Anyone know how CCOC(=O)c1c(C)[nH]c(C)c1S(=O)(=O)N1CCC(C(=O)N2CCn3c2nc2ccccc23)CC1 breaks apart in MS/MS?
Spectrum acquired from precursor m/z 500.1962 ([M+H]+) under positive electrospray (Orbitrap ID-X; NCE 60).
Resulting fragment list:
strong (>30%): 160.087 [C9H10N3+]
medium (5-30%): 213.033 [C8H9N2O3S+] 202.017 [C7H8NO4S+] 186.022 [C7H8NO3S+] 109.052 [C6H7NO+] 82.065 [C5H8N+] 80.049 [C5H6N+]
weak (<5%): 98.060 [C5H8NO+]
